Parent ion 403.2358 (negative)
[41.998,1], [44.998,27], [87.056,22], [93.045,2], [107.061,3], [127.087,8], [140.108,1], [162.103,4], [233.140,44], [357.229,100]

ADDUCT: [M+HCOO]-
FORMULA: C20H30N4O2
FRAGMENTS: 357.229 C20H29N4O2-; 233.140 C12H17N4O-; 87.056 C3H7N2O-
RDBE: 8
SMILES: CC(NC(=O)CC1CCCCC1)C(=O)NC1CCN(c2ccccn2)C1
INSTRUMENT: Orbitrap ID-X
COLLISION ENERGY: stepped or merged NCE 15/20/60
